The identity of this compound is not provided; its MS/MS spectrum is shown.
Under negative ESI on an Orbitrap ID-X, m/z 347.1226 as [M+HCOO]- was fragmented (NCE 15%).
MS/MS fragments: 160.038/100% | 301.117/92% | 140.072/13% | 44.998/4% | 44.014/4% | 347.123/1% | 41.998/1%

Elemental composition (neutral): C14H17F3N2O2
Substructures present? alcohol; urea; benzene ring; trifluoromethyl
Translate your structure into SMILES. O=C(NCCC(O)C1CC1)Nc1cccc(C(F)(F)F)c1
